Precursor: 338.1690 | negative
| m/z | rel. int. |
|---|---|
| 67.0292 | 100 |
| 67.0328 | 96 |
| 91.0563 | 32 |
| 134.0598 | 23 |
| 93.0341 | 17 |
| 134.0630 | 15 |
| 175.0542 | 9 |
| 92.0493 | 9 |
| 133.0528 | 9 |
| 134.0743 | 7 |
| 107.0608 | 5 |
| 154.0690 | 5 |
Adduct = [M-H]-
Candidate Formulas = C18H27FNO2P (-0.2 ppm), C19H27ClFNO (-0.7 ppm), C17H23F2N3O2 (+1.3 ppm), C16H25N3O5 (-9.3 ppm), C12H21F4N7 (-9.4 ppm); 32 CHNOPSFCl formulas within 10 ppm
Formula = C17H23F2N3O2
Fragments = 134.0598 C8H8NO-; 93.0341 C6H5O-; 67.0292 C3H3N2-
Groups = amide; alcohol; imidazole
Smiles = n1(CC2CC(O)C(NC(=O)C3CC4(C3)CC(F)(F)C4)C2)ccnc1
Instrument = Bruker timsTOF Pro 2
Collision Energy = 60 eV
Ccs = 185.9
